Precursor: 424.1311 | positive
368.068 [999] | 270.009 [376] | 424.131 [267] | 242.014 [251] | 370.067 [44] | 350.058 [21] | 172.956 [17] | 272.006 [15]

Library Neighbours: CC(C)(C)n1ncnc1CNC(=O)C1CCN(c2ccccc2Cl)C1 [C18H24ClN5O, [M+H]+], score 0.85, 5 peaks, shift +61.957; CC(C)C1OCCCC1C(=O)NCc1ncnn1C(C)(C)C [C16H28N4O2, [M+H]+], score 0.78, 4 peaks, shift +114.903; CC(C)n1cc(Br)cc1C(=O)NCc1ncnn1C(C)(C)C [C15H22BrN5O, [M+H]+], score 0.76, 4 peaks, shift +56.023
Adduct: [M+H]+
Candidate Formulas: C23H14FN7O (-1.3 ppm), C19H23Cl2N5O2 (+2.2 ppm), C20H15F2N7O2 (-4.0 ppm), C25H20F3NS (-7.2 ppm), C12H28Cl2N5O5P (+7.8 ppm); 205 CHNOPSFCl formulas within 10 ppm
Formula: C19H23Cl2N5O2
Neutral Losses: C4H8 (butene) to 368.068
Smiles: c1cc(Cl)c(C(=O)N2CCCC2C(=O)NCc2ncnn2C(C)(C)C)cc1Cl
Instrument: Bruker timsTOF Pro 2
Collision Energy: 20 eV
Ccs: 198.3
